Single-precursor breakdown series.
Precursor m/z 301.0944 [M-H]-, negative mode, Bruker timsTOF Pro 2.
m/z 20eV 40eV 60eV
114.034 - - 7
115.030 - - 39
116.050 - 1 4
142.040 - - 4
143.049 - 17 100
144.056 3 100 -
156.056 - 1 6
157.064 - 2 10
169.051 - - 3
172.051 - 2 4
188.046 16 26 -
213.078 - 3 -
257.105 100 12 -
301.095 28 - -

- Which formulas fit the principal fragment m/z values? 257.105 C13H13N4O2-; 144.056 C8H6N3-
- From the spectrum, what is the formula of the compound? C14H14N4O4
- Suggested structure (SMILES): O=C(O)C1COCCN1C(=O)c1cccc(-c2ncn[nH]2)c1
